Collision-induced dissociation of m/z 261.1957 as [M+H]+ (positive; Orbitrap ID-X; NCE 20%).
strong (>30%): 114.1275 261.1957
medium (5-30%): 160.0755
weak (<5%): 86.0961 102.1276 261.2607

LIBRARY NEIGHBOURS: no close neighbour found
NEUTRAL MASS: 260.1889
CANDIDATE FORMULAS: C16H24N2O (-1.7 ppm), C9H21FN8 (+4.2 ppm)
FORMULA: C16H24N2O
SMILES: CCCN(CCC)CCc1cccc2c1CC(=O)N2
NAME: ropinirole
